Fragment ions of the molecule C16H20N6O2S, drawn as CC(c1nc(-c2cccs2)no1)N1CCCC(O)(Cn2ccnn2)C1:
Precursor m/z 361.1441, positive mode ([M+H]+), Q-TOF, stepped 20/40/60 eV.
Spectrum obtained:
SMALL (<5%): 84.0813, 98.0604, 98.0970, 122.0967, 140.1075, 141.1142. MEDIUM (5-30%): 112.0761, 124.1125, 126.0917. LARGE (>30%): 209.1405.
